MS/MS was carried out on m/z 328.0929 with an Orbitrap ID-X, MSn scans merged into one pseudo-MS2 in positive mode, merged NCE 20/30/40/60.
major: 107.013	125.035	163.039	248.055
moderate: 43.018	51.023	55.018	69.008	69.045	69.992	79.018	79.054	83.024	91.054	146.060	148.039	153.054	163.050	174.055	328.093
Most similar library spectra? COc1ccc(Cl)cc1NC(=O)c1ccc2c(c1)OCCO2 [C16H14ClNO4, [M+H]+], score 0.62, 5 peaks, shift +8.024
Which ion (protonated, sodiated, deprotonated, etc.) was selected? [M+H]+
Give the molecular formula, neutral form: C16H13N3O5
Candidate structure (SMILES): Cc1cc(NC(=O)c2cc(-c3ccc4c(c3)OCCO4)on2)no1
